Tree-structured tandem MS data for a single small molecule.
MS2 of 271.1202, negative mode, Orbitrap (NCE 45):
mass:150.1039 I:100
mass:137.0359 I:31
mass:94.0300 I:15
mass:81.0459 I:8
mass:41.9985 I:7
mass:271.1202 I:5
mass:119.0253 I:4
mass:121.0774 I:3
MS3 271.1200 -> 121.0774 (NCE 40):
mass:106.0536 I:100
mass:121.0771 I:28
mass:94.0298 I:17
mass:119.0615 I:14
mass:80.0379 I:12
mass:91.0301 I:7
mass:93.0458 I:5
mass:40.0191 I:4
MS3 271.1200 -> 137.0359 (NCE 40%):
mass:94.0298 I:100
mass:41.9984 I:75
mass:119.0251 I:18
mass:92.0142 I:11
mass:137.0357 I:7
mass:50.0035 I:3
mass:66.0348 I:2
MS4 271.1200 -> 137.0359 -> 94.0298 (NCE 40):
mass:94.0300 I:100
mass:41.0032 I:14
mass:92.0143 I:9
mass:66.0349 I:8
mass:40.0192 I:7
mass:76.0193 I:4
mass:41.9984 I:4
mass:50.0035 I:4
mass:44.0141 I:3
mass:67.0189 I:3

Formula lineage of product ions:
C14H15N4O2- -(C7H6N2O2)-> C7H9N2-
C14H15N4O2- -(C8H10N2)-> C6H5N2O2- -(CHNO)-> C5H4NO-
{"adduct": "[M-H]-", "formula": "C14H16N4O2", "smiles": "O=C(c1ccc[nH]c1=O)N1CCCC(c2ccn[nH]2)C1"}
